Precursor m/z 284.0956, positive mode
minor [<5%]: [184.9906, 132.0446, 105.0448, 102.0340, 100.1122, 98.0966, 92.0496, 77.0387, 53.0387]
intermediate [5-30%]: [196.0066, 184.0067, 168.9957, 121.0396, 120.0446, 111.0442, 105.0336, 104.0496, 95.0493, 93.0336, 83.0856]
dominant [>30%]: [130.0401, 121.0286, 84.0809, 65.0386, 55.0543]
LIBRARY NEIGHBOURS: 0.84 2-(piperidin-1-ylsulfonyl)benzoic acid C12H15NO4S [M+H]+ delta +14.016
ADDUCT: [M+H]+
FORMULA: C13H17NO4S
FRAGMENTS: 184.0067 C7H6NO3S+; 121.0286 C7H5O2+; 84.0809 C5H10N+; 65.0386 C5H5+; 55.0543 C4H7+
DIAGNOSTIC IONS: 105.0336 = benzoyl; 84.0809 = tetrahydropyridinium (piperidine type)
RDBE: 6
GROUPS: carboxylic acid; sulfonamide; benzene ring; piperidine
SMILES: CC1CCCCN1S(=O)(=O)c1ccccc1C(=O)O
INSTRUMENT: Orbitrap ID-X
COLLISION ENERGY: 60% (normalized)
